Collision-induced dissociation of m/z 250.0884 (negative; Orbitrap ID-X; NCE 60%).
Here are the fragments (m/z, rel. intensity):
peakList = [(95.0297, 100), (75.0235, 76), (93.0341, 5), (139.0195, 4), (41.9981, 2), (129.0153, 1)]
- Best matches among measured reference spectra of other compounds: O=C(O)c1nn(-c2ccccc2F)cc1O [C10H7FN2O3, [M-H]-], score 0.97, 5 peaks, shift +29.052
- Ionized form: [M-H]-
- What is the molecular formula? C13H14FNO3
- What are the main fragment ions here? 95.0297 C6H4F-; 93.0341 C6H5O-; 75.0235 C6H3-
- Which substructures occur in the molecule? carboxylic acid; amide; benzene ring; piperidine; aryl fluoride
- Proposed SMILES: C(=O)(c1ccccc1F)N1CCCC(C(=O)O)C1
